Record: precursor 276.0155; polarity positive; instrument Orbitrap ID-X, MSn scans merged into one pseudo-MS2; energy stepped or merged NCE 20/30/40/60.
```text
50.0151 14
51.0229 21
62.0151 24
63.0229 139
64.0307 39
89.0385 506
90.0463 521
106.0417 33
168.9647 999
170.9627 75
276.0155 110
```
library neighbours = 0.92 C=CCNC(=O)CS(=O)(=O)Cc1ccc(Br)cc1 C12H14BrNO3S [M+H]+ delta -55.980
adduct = [M+H]+
formula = C11H15BrClN
precursor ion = C11H16BrClN+
fragments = 168.9647 C7H6Br+; 90.0463 C7H6+; 89.0385 C7H5+
groups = tertiary amine, benzene ring, aryl bromide
smiles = C(C)N(CCCl)Cc1ccccc1Br
name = DSP 4
